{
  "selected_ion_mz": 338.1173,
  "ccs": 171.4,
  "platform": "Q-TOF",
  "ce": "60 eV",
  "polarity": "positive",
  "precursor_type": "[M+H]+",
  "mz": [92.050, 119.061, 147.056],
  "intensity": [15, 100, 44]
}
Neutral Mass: 337.1096
Precursor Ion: C15H20N3O4S+
Fragments: 147.056 C8H7N2O+; 119.061 C7H7N2+; 92.050 C6H6N+
Formula: C15H19N3O4S
Rdbe: 8
Groups: amide; sulfone; benzene ring; imidazole
Smiles: CC1CCN(C(=O)Cn2c(=O)[nH]c3ccccc32)CCS1(=O)=O
Name: 7-methyl-4-[2-(2-oxo-2,3-dihydro-1H-1,3-benzodiazol-1-yl)acetyl]-1lambda6,4-thiazepane-1,1-dione
